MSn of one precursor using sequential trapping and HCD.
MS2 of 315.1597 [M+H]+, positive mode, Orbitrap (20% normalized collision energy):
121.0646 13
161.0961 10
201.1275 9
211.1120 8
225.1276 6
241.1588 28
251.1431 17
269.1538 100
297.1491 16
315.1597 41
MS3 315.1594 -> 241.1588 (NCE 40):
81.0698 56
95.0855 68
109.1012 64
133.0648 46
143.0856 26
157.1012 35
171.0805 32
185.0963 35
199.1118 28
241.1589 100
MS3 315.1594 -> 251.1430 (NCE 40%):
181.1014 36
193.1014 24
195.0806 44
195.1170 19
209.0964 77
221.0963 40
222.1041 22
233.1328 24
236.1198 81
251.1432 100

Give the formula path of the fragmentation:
C19H23O4+ -(C2H2O3)-> C17H21O+
C19H23O4+ -(CH4O3)-> C18H19O+
Molecular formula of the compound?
C19H22O4
Elucidated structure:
CC1=CC(=O)CC2C1CCC(C)C21COC(c2ccoc2)C1=O
Exam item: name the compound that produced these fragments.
cis-Dehydrocrotonin
